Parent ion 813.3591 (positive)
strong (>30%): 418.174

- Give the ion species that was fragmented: [2M+Na]+
- Exact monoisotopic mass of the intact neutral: 395.1845
- Which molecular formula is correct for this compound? C22H25N3O4
- The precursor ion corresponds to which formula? C44H50N6NaO8+
- Top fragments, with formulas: 418.174 C22H25N3NaO4+
- MS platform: Bruker timsTOF Pro 2
- Which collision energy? 20 eV
- Collision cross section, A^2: 268.9
